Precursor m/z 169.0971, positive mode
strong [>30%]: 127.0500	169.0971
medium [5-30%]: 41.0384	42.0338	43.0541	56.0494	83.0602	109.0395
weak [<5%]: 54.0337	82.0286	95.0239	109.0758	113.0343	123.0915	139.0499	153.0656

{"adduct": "[M+H]+", "neutral_mass": "168.0899", "formula": "C8H12N2O2", "smiles": "CC(C)c1cc(C(=O)O)n(C)n1", "instrument": "Orbitrap ID-X, MSn scans merged into one pseudo-MS2", "collision_energy": "merged NCE 20/30/40/60"}
